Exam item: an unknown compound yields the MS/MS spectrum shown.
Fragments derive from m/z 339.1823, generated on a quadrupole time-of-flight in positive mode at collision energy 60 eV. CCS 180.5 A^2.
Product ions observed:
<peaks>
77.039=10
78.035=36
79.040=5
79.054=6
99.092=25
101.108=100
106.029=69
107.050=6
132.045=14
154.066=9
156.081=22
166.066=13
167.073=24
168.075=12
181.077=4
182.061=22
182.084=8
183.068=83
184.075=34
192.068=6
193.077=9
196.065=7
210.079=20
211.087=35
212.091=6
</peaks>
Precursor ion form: [M+H]+
Which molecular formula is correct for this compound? C19H22N4O2
2D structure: c1cc(C(=O)Nc2cccc(CC(=O)N3CCN(C)CC3)c2)ccn1
Any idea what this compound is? N-{3-[2-(4-methylpiperazin-1-yl)-2-oxoethyl]phenyl}pyridine-4-carboxamide
